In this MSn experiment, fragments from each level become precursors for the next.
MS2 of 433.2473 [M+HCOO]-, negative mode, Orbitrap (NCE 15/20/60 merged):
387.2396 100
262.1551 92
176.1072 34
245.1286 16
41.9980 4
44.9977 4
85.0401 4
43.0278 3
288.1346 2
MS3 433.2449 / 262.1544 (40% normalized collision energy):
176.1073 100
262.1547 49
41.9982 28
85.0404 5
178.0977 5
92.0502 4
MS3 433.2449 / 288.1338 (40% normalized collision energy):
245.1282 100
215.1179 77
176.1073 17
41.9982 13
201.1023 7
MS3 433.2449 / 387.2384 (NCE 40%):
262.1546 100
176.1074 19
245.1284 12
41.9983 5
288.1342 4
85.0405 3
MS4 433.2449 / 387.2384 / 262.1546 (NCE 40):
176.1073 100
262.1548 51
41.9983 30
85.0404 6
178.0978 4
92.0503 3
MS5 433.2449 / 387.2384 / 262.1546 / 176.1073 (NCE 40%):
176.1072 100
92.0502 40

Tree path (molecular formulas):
C22H33N4O5-, minus C8H13NO3 gives C14H20N3O2-
C22H33N4O5-, minus C7H15NO2 gives C15H18N3O3-
C22H33N4O5-, minus CH2O2 gives C21H31N4O3-, minus C7H11NO gives C14H20N3O2-, minus C3H6N2O gives C11H14NO-
Q: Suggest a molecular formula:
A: C21H32N4O3
Q: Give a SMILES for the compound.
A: CC(C)(C)C(=O)Nc1ccc(C(=O)NCCNC(=O)NC2CCCCC2)cc1
